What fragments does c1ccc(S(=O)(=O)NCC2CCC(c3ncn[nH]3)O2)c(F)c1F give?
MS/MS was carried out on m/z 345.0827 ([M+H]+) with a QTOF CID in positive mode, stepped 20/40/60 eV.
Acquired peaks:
strong (>30%): 345.0832
medium (5-30%): 108.0567 113.0207 122.0723 133.0645 134.0720 141.0267 150.0909 176.9828 327.0730
weak (<5%): 80.0500 83.0487 96.0561 98.0355 110.0722 120.0565 135.0709 152.0830 206.0087
Collision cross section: 172.2
